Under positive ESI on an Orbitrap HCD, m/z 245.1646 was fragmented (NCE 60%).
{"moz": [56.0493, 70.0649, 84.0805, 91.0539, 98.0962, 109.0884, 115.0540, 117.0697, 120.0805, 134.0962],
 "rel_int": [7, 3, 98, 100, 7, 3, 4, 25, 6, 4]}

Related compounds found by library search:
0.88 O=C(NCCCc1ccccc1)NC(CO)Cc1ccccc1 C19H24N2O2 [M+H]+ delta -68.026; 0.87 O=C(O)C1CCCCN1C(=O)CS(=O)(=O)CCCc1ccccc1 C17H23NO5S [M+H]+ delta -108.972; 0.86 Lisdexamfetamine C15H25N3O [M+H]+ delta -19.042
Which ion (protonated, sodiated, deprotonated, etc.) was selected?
[M+H]+
Exact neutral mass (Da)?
244.1576
Formulas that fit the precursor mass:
C15H20N2O (-1.0 ppm), C10H20F4N2 (+4.3 ppm)
MolecularFormula:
C15H20N2O
Into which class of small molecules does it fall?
Amino acids, peptides, and analogues
How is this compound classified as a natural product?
Alkaloids > Lysine alkaloids
SMILES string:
O=C1NC(Cc2ccccc2)CN2CCCCC12
Name:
Verruculotoxin
Documented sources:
Talaromyces verruculosus
